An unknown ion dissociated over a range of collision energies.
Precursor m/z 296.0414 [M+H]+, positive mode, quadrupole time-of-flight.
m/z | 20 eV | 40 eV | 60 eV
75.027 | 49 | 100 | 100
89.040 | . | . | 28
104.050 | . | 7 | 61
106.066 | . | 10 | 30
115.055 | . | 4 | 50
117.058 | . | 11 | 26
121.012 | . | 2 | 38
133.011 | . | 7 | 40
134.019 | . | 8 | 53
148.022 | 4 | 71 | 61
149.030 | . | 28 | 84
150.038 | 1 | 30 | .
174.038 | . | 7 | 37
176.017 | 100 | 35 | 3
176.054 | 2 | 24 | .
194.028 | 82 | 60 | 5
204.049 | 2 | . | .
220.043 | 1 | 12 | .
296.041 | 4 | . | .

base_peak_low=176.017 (C9H6NOS+); base_peak_high=75.027 (C3H7S+)
Give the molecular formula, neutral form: C13H13NO3S2. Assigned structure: C(=O)(Nc1ccc2sc(C(=O)O)cc2c1)C(C)SC.
